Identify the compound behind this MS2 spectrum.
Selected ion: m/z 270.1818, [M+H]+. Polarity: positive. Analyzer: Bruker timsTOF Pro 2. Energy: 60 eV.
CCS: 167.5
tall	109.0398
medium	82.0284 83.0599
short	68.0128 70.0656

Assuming [M+H]+, subtracting the adduct gives 270.1818 - 1.0073 = 269.1745 Da for the neutral.
Mass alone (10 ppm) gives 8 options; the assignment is C13H23N3O3, error +2.2 ppm, RDBE 4.
Top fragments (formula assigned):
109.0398 C5H5N2O+, loss of C8H19NO2
83.0599 C4H7N2+, loss of C9H17NO3
82.0284 C4H4NO+, loss of C9H20N2O2
68.0128 C3H2NO+, loss of C10H22N2O2
These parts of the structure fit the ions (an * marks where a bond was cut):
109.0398 *C(=O)c1cnn(*)c1C
83.0599 *c1cnn(*)c1C
Identified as COCCC(CO)NC(=O)c1cnn(C(C)C)c1C (molecular formula C13H23N3O3).
